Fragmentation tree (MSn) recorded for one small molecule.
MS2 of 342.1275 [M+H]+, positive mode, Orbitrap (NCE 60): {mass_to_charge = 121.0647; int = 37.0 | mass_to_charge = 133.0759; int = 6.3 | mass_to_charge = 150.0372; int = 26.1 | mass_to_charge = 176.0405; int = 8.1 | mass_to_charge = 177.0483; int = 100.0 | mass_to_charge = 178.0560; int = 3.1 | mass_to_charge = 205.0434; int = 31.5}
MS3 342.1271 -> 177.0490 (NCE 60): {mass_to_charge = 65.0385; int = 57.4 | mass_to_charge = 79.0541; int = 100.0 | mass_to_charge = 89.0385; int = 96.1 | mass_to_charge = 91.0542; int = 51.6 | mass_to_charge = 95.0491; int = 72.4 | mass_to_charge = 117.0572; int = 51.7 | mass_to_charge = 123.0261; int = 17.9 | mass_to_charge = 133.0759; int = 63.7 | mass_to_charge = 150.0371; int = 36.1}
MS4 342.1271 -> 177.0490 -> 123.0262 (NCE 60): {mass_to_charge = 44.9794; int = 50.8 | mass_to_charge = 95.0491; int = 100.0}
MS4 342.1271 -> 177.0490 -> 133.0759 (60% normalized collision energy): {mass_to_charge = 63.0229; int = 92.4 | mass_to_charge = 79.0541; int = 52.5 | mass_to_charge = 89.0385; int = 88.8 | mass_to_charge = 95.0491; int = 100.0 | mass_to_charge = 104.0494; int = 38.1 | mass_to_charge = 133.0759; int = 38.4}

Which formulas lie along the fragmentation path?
C18H20N3O2S+ -(C9H11NO2)-> C9H9N2S+ -(C2H2N2)-> C7H7S+
C18H20N3O2S+ -(C9H11NO2)-> C9H9N2S+ -(CS)-> C8H9N2+
{"formula": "C18H19N3O2S", "class": "Organoheterocyclic compounds / Thienopyridines", "smiles": "COc1ccc(CNC(=O)c2sc3nc(C)cc(C)c3c2N)cc1"}
